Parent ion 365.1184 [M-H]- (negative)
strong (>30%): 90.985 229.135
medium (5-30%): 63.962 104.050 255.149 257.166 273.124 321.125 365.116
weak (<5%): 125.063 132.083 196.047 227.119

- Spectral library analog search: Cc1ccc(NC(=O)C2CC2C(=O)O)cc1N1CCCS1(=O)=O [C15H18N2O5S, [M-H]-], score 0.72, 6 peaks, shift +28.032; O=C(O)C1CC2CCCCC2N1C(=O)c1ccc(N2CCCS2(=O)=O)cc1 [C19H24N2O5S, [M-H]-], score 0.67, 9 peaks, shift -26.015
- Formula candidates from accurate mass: C17H22N2O5S (+2.0 ppm), C12H26Cl2F2N4S (+9.1 ppm), C13H18N8O3S (+9.3 ppm); 112 CHNOPSFCl formulas within 10 ppm
- Identify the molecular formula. C17H22N2O5S
- Which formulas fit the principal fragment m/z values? 273.124 C15H17N2O3-, 257.166 C16H21N2O-, 229.135 C14H17N2O-, 104.050 C7H6N-, 90.985 C2H3O2S-
- Tentative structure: O=C(NC1(C(=O)O)CCCCC1)c1cccc(N2CCCS2(=O)=O)c1
- Instrument: Bruker timsTOF Pro 2
- Which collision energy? 40 eV
- Collision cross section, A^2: 188.2
